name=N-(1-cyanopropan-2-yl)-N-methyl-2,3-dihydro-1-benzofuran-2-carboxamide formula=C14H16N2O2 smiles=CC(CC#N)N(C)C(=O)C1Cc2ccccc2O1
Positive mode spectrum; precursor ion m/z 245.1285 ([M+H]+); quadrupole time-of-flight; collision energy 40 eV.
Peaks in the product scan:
121.066 / 22
119.050 / 382
103.055 / 75
91.055 / 999
